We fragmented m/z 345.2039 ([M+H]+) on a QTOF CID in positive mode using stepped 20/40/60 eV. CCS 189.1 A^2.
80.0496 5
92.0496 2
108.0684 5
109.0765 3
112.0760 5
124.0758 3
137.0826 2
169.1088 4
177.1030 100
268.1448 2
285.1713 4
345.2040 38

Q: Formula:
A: C17H24N6O2
Q: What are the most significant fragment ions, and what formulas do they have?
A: 177.1030 C10H13N2O+; 108.0684 C6H8N2+; 80.0496 C5H6N+
Q: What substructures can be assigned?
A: amide; methoxy; pyrrolidine; pyrazole
Q: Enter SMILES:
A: COC1CN(C(=O)c2cc(C3CCCCC3)n[nH]2)CC1c1c[nH]nn1
